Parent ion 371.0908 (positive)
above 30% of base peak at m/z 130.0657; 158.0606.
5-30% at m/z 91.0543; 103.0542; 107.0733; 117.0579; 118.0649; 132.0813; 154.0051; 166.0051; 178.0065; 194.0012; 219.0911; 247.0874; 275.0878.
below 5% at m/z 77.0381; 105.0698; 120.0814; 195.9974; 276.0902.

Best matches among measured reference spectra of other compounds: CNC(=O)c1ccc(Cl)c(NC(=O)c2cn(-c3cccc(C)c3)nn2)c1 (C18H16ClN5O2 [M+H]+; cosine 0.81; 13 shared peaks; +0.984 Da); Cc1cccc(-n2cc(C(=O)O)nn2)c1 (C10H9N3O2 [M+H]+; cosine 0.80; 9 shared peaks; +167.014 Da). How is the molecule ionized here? [M+H]+. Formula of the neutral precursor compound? C18H15ClN4O3. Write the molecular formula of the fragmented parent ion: C18H16ClN4O3+. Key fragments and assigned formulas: 194.0012 C9H5ClNO2+; 166.0051 C8H5ClNO+; 154.0051 C7H5ClNO+; 107.0733 C7H9N+; 91.0543 C7H7+; 77.0381 C6H5+. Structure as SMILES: O=C(OC)c1ccc(Cl)c(NC(=O)c2cn(-c3ccc(C)cc3)nn2)c1. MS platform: Bruker timsTOF Pro 2. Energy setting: 40 eV. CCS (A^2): 188.3.
